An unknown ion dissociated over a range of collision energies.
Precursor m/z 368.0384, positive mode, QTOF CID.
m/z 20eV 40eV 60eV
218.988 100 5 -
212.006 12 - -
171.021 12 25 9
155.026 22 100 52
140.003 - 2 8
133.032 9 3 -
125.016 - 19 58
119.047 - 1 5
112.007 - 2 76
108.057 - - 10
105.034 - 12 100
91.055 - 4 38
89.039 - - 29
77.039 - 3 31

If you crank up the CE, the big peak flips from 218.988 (C8H8ClO3S+) to 105.034 (C7H5O+).
Question: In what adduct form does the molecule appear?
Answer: [M+H]+
Question: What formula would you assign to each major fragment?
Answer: 218.988 C8H8ClO3S+, 212.006 C5H10NO4S2+, 155.026 C8H8ClO+, 125.016 C7H6Cl+, 105.034 C7H5O+, 91.055 C7H7+, 89.039 C7H5+, 77.039 C6H5+
Question: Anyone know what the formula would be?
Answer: C13H18ClNO5S2
Question: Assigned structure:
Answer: O(C)c1cc(C)c(S(=O)(=O)NCC2(S(C)(=O)=O)CC2)cc1Cl
Question: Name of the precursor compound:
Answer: 5-chloro-N-[(1-methanesulfonylcyclopropyl)methyl]-4-methoxy-2-methylbenzene-1-sulfonamide
